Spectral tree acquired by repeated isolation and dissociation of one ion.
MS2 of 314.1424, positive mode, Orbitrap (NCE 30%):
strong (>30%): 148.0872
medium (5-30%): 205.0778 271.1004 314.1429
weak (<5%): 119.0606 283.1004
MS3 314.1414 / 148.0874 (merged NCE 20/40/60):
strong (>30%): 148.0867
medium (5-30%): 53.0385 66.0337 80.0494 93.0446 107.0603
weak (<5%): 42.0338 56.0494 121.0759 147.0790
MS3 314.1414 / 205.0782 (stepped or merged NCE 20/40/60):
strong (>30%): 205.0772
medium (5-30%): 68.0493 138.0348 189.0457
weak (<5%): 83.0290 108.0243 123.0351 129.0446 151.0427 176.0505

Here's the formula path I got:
C16H17FN5O+, minus C8H7FN2O gives C8H10N3+
C16H17FN5O+, minus C5H7N3 gives C11H10FN2O+
1. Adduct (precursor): [M+H]+
2. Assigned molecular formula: C16H16FN5O
3. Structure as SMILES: c1(F)ccc2nc(N(C)C3CN(c4ccc(C)nn4)C3)oc2c1
